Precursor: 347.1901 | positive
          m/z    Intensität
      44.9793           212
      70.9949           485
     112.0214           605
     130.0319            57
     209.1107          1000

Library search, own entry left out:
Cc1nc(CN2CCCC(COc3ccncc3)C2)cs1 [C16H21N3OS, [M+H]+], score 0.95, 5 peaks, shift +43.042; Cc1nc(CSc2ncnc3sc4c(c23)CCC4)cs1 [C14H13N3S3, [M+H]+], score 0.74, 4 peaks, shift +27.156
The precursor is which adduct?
[M+H]+
Which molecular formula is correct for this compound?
C18H26N4OS
Can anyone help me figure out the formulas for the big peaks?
209.1107 C11H17N2S+; 112.0214 C5H6NS+
In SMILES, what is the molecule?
Cc1nc(C)c(C)c(OCC2CCN(Cc3csc(C)n3)CC2)n1
Instrument:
Orbitrap ID-X, MSn scans merged into one pseudo-MS2
Which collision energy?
stepped or merged NCE 15/20/30/40/60
